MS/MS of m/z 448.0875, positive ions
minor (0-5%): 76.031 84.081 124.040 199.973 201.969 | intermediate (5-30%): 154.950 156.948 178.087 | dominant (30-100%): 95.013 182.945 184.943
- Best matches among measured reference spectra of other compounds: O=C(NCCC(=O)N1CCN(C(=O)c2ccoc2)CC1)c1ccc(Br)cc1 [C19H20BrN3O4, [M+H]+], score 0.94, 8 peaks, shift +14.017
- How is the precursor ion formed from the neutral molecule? [M+H]+
- Elemental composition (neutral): C20H22BrN3O4
- Any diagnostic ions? 84.081 = tetrahydropyridinium (piperidine type)
- how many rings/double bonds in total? 11
- Functional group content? amide; benzene ring; piperidine; furan; aryl bromide
- Report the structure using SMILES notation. c1cc(C(=O)NCCC(=O)NC2CCN(C(=O)c3ccoc3)CC2)ccc1Br
- Instrument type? Bruker timsTOF Pro 2
- Collision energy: 60 eV
- Collision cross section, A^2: 199.9
